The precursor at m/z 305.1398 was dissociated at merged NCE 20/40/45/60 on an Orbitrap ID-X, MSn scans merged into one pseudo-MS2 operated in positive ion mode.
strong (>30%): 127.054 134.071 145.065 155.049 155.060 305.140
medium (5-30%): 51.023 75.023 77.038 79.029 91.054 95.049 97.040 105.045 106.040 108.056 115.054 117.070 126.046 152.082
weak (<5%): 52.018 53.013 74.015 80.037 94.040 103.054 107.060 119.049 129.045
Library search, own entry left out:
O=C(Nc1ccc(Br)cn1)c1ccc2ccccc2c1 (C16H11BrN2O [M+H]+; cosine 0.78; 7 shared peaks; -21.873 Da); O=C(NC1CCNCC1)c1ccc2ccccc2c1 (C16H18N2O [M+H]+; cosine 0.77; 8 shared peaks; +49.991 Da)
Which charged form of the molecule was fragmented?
[M+H]+
Empirical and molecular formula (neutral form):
C18H16N4O
Precursor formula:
C18H17N4O+
Which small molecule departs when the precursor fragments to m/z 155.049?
C7H10N4
Class-specific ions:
77.038 = phenyl
Structure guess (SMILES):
O=C(c1cccc2ccccc12)N1CC(Nc2ncccn2)C1
